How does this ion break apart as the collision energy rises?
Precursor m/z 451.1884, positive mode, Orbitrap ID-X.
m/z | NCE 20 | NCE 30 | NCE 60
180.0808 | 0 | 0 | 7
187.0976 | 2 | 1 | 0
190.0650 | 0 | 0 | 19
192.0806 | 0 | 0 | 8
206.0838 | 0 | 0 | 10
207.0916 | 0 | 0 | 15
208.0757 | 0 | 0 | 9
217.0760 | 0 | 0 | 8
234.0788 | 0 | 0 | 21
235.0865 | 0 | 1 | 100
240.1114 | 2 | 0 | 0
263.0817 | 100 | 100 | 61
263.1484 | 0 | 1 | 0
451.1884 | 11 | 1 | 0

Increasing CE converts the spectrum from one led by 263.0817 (C16H11N2O2+) to one led by 235.0865 (C15H11N2O+).
Which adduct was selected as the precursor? [M+H]+
Write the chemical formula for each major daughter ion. 263.0817 C16H11N2O2+; 235.0865 C15H11N2O+; 207.0916 C14H11N2+; 206.0838 C14H10N2+
Formula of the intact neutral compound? C26H22N6O2
Write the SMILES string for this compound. n1[nH]c(=O)c2ccccc2c1Cc1cccc(C(=O)N2CCN(c3ncccc3C#N)CC2)c1
